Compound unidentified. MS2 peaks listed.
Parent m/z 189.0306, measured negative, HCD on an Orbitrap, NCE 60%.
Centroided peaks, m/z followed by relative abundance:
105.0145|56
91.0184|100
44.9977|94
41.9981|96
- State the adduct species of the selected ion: [M-H]-
- The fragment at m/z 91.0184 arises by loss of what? C3H2N2O2
- Which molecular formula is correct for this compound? C9H6N2O3
- Ring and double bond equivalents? 8
- Propose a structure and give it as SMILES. O=C(O)c1ccc(-c2ncno2)cc1
